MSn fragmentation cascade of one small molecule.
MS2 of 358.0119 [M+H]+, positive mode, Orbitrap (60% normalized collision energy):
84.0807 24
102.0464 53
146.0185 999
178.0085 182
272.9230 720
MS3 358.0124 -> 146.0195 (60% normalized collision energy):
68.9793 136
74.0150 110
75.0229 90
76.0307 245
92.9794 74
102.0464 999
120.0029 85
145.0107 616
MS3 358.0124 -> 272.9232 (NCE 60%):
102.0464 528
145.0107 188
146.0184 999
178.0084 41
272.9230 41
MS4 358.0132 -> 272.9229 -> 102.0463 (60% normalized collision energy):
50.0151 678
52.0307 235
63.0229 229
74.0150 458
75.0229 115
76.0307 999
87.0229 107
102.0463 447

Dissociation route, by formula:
C14H17INS+ -(C5H11IN)-> C9H6S+
C14H17INS+ -(C5H11N)-> C9H6IS+
formula: C14H16INS
smiles: Ic1ccc2scc(CN3CCCCC3)c2c1
name: 1-[(5-iodo-1-benzothiophen-3-yl)methyl]piperidine
